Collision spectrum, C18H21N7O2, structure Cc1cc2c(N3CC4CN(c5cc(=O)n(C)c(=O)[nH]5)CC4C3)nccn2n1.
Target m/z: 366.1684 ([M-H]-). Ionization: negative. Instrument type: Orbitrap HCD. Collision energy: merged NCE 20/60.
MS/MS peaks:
| m/z | rel. int. | ion |
|---|---|---|
| 366.1682 | 100 |  |
| 187.0978 | 16 | C10H11N4- |
| 147.0667 | 15 | C7H7N4- |
| 79.0295 | 8 | C4H3N2- |
| 125.0349 | 6 | C5H5N2O2- |
| 41.9980 | 5 | CNO- |
| 64.0060 | 4 | C3N2- |
| 180.0768 | 4 | C8H10N3O2- |
| 146.0590 | 4 | C7H6N4- |
| 206.0922 | 4 |  |
| 204.0768 | 3 | C10H10N3O2- |
| 132.0559 | 3 | C7H6N3- |
